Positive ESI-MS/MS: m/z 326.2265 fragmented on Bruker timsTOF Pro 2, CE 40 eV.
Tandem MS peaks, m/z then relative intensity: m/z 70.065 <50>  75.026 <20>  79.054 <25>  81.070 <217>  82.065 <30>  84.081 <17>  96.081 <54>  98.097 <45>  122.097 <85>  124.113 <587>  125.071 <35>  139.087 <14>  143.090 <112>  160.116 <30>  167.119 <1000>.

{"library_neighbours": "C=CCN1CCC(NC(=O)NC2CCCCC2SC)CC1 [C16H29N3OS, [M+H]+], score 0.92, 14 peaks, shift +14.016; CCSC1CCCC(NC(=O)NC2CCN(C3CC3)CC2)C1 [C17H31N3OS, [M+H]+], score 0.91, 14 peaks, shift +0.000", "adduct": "[M+H]+", "neutral_mass": "325.2188", "formula": "C17H31N3OS", "smiles": "CCSC1CCCCC1NC(=O)NC1CCN(C2CC2)CC1"}
